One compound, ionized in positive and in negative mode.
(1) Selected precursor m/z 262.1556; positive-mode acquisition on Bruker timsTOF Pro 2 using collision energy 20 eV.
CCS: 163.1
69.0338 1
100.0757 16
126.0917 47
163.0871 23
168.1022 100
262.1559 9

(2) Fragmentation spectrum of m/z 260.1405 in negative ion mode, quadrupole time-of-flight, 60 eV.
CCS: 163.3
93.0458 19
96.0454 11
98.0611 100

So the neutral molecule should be 261.1483 from 262.1556 as [M+H]+; 261.1478 from 260.1405 as [M-H]-.
{"formula": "C14H19N3O2", "fragments": "from the [M-H]- precursor, 98.0611 C5H8NO-; 96.0454 C5H6NO-; 93.0458 C5H5N2-", "smiles": "CC(CC(=O)Nc1cccnc1)N1CCCCC1=O"}
